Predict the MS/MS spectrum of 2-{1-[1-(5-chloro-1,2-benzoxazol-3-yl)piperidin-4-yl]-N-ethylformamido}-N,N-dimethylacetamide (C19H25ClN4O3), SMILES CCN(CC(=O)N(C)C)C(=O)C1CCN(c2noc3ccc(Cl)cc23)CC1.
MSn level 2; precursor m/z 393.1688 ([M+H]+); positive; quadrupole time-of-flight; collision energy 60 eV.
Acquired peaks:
80.050 (6, C5H6N+), 82.066 (13, C5H8N+), 83.073 (7, C5H9N+), 99.000 (3), 111.001 (5), 123.996 (3, C6H3ClN+), 126.995 (8), 151.991 (3, C7H3ClNO+), 152.998 (22), 154.006 (32, C7H5ClNO+), 181.017 (100, C8H6ClN2O+), 194.038 (4, C10H9ClNO+), 195.045 (4), 207.034 (11, C10H8ClN2O+), 235.064 (13, C12H12ClN2O+), 263.059 (3, C13H12ClN2O2+)
